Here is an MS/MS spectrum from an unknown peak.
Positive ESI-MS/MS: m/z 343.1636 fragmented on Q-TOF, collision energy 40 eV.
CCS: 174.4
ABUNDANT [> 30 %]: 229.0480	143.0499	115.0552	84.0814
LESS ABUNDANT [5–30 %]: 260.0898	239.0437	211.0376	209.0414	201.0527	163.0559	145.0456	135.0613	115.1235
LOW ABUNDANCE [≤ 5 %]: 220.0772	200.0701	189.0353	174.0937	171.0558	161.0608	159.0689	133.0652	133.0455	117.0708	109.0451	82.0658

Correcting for [M+H]+, the parent compound comes out at 343.1636 - 1.0073 = 342.1563 Da.
At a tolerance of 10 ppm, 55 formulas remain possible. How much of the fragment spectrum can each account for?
C12H19FN8O3 -0.3 ppm, 96%
C17H21F3N2O2 +2.4 ppm, 96%
C15H18N8O2 +3.1 ppm, 95%
C20H20F2N2O +5.7 ppm, 95%
Product-ion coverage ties C17H21F3N2O2 with C12H19FN8O3; formula assigned as C17H21F3N2O2 (+2.4 ppm, RDBE 7).
Working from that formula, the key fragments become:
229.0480 C11H8F3O2+, loss of C6H14N2
211.0376 C11H6F3O+, loss of C6H16N2O
201.0527 C10H8F3O+, loss of C7H14N2O
145.0456 C7H7F2O+, loss of C10H15FN2O
84.0814 C5H10N+, loss of C12H12F3NO2; tetrahydropyridinium (piperidine type)
Possible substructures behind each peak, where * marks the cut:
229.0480 *C(=O)C1CC1c1ccccc1OC(F)(F)F
201.0527 *C1CC1c1ccccc1OC(F)(F)F
84.0814 *C1CCNCC1
Everything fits O(c1ccccc1C1CC1C(=O)N(C)C1CCNCC1)C(F)(F)F, a C17H21F3N2O2 molecule.
